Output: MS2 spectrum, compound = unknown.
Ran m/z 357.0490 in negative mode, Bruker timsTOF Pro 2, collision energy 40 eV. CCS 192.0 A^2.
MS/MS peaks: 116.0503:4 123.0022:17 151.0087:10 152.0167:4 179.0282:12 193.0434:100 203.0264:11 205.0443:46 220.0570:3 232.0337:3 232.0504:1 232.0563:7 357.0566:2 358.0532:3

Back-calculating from [M-H]-, 357.0490 + 1.0073 yields a neutral mass of 358.0563 Da.
155 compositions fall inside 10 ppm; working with C16H14N4O2S2 (+1.3 ppm; RDBE 12).
Candidate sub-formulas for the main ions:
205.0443 C10H9N2OS-, loss of C6H4N2OS
193.0434 C9H9N2OS-, loss of C7H4N2OS
179.0282 C8H7N2OS-, loss of C8H6N2OS
123.0022 C5H3N2S-, loss of C11H10N2O2S
Fragment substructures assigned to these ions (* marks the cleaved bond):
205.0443 *CCc1nc(=O)c2c(C)c(C)sc2[nH]1
193.0434 *Cc1nc(=O)c2c(C)c(C)sc2[nH]1
The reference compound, c1(CCc2nc(-c3ccsc3)no2)nc(=O)c2c(C)c(C)sc2[nH]1, has the formula C16H14N4O2S2.
